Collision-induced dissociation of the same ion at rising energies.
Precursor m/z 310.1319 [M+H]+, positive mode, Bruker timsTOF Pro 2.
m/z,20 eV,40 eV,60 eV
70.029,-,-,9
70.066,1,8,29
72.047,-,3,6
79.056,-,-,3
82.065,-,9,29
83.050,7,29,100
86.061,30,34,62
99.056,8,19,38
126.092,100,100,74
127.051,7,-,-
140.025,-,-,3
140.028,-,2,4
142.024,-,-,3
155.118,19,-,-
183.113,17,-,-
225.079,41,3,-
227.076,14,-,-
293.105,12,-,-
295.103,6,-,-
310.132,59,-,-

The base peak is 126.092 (C7H12NO+) when the collision energy is low and 83.050 (C5H7O+) when it is high.
Empirical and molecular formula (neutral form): C15H20ClN3O2. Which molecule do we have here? N-(4-chlorophenyl)-2-(7,7-dimethyl-5-oxo-1,4-diazepan-1-yl)acetamide. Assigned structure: CC1(C)CC(=O)NCCN1CC(=O)Nc1ccc(Cl)cc1.
